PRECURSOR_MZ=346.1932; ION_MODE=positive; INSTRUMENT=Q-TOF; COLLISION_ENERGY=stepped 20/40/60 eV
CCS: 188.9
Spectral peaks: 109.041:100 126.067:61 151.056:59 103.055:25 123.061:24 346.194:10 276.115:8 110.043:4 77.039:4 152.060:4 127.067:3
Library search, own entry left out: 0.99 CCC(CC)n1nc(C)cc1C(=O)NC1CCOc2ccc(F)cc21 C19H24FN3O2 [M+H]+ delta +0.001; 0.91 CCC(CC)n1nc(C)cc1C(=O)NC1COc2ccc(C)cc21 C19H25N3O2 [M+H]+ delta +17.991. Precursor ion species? [M+H]+. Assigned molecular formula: C19H24FN3O2. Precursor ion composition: C19H25FN3O2+. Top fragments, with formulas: 276.115 C14H15FN3O2+; 151.056 C9H8FO+; 123.061 C8H8F+. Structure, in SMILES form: C(=O)(NC1CCOc2c(F)cccc21)c1cc(C)nn1C(CC)CC.
